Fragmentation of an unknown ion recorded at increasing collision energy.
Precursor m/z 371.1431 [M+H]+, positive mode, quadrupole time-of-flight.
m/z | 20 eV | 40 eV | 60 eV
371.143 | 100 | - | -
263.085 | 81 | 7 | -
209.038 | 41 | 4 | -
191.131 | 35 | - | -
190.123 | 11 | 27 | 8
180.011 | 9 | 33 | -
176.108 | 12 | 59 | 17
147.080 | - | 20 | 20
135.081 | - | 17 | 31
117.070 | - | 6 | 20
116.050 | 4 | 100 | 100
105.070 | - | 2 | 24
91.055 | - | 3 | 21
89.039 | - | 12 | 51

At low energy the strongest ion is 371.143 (C20H23N2O3S+), but at high energy 116.050 (C8H6N+) outgrows it.
Fragments: 263.085 C13H15N2O2S+; 209.038 C9H9N2O2S+; 191.131 C12H17NO+; 190.123 C12H16NO+; 180.011 C8H6NO2S+; 176.108 C11H14NO+; 147.080 C10H11O+; 135.081 C9H11O+
Formula: C20H22N2O3S
Smiles: COc1cccc(C2CCN(S(=O)(=O)c3ccc(C#N)cc3C)CC2)c1
Name: 4-{[4-(3-methoxyphenyl)piperidin-1-yl]sulfonyl}-3-methylbenzonitrile
